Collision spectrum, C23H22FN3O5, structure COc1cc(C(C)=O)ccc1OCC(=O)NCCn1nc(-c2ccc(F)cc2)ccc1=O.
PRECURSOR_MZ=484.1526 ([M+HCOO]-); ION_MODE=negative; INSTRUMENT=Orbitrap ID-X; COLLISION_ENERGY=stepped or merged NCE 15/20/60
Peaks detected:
44.9977 <100>
149.0480 <10> [C8H7NO2-]
150.0321 <37>
162.0563 <3> [C9H8NO2-]
164.0716 <9> [C9H10NO2-]
165.0553 <26> [C9H9O3-]
175.0437 <20>
176.0520 <2>
189.0464 <45>
190.0501 <13> [C10H8NO3-]
203.0623 <3> [C11H8FN2O-]
222.0762 <38> [C11H12NO4-]
378.1250 <27>
386.1141 <6> [C22H16N3O4-]
406.1203 <14> [C22H17FN3O4-]
438.1459 <20> [C23H21FN3O5-]
